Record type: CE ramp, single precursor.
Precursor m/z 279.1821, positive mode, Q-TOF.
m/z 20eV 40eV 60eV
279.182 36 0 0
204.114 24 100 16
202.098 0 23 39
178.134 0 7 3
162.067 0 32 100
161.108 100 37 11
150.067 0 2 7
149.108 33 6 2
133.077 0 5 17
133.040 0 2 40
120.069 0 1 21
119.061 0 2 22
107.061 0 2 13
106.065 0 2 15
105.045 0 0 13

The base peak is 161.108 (C10H13N2+) when the collision energy is low and 162.067 (C8H8N3O+) when it is high.
Question: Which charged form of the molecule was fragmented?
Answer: [M+H]+
Question: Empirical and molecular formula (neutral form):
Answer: C14H22N4O2
Question: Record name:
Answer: 3-(1-hydroxypropan-2-yl)-1-{[6-(pyrrolidin-1-yl)pyridin-3-yl]methyl}urea
Question: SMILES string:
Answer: CC(CO)NC(=O)NCc1ccc(N2CCCC2)nc1
